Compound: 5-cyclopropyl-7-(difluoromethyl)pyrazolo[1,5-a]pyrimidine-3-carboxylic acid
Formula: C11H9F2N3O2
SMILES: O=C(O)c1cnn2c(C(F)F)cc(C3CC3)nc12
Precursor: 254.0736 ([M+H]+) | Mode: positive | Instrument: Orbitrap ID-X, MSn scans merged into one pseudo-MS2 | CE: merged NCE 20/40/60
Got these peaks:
+++ >30%:
161.0508 254.0731 [C11H10F2N3O2+]
++ 5-30%:
83.0290 107.0290 110.0400 134.0400 156.0555 [C9H6N3+] 157.0634 [C9H7N3+] 160.0430 181.0571 187.0539 [C10H6FN3+] 188.0618 [C10H7FN3+] 189.0458 236.0628 [C11H8F2N3O+]
+ <5%:
57.0134 95.0491 104.0494 122.0400 130.0525 158.0474
